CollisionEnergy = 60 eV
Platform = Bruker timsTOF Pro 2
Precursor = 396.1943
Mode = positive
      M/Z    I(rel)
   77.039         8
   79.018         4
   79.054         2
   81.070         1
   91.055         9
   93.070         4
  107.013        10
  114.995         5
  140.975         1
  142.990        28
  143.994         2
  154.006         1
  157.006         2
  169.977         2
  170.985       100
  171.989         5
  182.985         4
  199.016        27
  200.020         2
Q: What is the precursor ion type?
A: [M+H]+
Q: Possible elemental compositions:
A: C21H30ClNO4 (+1.7 ppm), C19H26FN3O5 (+3.5 ppm), C16H26N7O3P (+9.0 ppm); 78 CHNOPSFCl formulas within 10 ppm
Q: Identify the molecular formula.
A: C21H30ClNO4
Q: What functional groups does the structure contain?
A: amide, benzene ring, pyrrolidine, aryl chloride
Q: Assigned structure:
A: O(CC)C1CC2(CCN(C(=O)c3cc(Cl)c(OCCC)c(OCC)c3)C2)C1
